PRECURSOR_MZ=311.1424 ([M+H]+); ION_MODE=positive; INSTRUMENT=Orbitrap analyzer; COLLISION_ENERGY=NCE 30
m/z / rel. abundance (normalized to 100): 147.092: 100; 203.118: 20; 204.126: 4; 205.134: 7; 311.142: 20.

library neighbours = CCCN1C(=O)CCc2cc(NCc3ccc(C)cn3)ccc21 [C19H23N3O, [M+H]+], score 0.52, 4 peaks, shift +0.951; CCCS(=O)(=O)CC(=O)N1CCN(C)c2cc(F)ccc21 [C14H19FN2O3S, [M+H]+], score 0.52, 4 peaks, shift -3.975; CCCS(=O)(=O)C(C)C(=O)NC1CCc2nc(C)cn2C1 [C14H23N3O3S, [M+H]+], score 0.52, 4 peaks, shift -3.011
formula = C15H22N2O3S
fragments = 205.134 C12H17N2O+, 203.118 C12H15N2O+, 147.092 C9H11N2+
smiles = CCC(=O)N1CCCc2cc(NS(=O)(=O)C(C)C)ccc21
